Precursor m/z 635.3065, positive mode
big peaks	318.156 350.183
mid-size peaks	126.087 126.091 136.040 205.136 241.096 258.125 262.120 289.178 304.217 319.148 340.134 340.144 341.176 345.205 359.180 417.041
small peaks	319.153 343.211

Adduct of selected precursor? [2M+H]+. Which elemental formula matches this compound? C15H19N5O3. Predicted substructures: amide; methoxy; pyridine; pyrrolidine. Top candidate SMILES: COC1CN(C(=O)c2cc(C)nc(O)c2)CC1c1cn(C)nn1. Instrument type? Bruker timsTOF Pro 2. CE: 40 eV. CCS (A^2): 245.0.
